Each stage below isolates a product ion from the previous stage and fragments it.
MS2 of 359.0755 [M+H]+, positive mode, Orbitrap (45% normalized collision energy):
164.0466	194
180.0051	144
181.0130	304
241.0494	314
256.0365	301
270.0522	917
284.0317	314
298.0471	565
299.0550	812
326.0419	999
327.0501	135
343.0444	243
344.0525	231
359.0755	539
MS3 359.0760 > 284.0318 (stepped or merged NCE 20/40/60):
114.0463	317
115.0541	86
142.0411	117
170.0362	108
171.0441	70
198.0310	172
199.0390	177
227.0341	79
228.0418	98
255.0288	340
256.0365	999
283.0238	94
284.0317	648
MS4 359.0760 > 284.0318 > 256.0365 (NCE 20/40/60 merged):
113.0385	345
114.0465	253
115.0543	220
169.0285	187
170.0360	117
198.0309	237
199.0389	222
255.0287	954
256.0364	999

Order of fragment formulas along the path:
C18H15O8+ -(C3H7O2)-> C15H8O6+ -(CO)-> C14H8O5+
Molecular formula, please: C18H14O8
Predicted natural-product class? Shikimates and Phenylpropanoids / Isoflavonoids / Isoflavones
Translate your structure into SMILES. COc1cc(-c2coc3cc4c(c(O)c3c2=O)OCO4)cc(O)c1OC
Exam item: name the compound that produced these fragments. Dichotomitin
Most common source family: Iridaceae
